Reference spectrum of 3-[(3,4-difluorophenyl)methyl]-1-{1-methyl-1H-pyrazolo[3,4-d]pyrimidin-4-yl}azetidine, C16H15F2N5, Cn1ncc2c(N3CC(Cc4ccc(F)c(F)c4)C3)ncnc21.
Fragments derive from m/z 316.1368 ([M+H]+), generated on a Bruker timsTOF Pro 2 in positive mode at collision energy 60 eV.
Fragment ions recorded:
78.034:0.05
101.020:0.08
106.041:0.06
107.032:0.06
127.036:0.73 "C7H5F2+"
133.051:1.00 "C6H5N4+"
146.053:0.08
151.036:0.07 "C9H5F2+"
152.043:0.07 "C9H6F2+"
161.082:0.07 "C8H9N4+"
162.078:0.23 "C7H8N5+"
174.078:0.28 "C8H8N5+"
CCS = 169.0
